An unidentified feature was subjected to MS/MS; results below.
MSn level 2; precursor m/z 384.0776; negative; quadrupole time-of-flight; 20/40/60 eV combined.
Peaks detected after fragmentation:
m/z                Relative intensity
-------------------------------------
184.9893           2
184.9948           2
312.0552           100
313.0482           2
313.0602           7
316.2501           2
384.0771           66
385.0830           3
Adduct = [M-H]-
Precursor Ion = C18H20Cl2NO4-
Formula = C18H21Cl2NO4
Rdbe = 8
Smiles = Clc1cc(Cl)cc(C2CC2C(=O)N(CCC(=O)O)C2CCOCC2)c1
Name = 3-{1-[2-(3,5-dichlorophenyl)cyclopropyl]-N-(oxan-4-yl)formamido}propanoic acid
